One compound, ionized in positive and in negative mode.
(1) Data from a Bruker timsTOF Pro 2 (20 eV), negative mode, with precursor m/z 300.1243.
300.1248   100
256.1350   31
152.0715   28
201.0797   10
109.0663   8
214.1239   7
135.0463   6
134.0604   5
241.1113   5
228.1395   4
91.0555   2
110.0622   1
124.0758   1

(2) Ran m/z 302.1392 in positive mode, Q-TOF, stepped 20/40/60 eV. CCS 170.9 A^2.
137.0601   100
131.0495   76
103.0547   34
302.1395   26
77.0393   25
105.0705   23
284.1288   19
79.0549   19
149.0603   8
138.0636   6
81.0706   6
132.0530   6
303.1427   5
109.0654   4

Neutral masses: 301.1316 from 300.1243 as [M-H]-; 301.1319 from 302.1392 as [M+H]+.
{"formula": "C17H19NO4", "fragments": "from the [M+H]+ precursor, 137.0601 C8H9O2+, 131.0495 C9H7O+, 105.0705 C8H9+, 103.0547 C8H7+, 77.0393 C6H5+", "smiles": "CC(C)c1occc1C(=O)NCCc1ccc(C(=O)O)cc1"}
